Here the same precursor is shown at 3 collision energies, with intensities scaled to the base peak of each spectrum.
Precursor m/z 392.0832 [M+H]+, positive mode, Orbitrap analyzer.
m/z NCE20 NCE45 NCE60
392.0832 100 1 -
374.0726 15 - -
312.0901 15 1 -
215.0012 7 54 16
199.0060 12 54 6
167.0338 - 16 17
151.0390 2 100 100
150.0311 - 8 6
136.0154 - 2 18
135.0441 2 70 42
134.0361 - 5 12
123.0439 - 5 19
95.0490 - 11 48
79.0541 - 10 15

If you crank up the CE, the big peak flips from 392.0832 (C15H22NO7S2+) to 151.0390 (C8H7O3+).
- Determine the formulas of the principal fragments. 374.0726 C15H20NO6S2+; 312.0901 C14H18NO5S+; 215.0012 C8H7O5S+; 199.0060 C8H7O4S+; 151.0390 C8H7O3+; 136.0154 C7H4O3+; 135.0441 C8H7O2+; 134.0361 C8H6O2+
- Empirical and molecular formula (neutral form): C15H21NO7S2
- SMILES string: O=S(=O)(c1ccc(OC)c(C(=O)O)c1)N1CCCC(S(C)(=O)=O)CC1
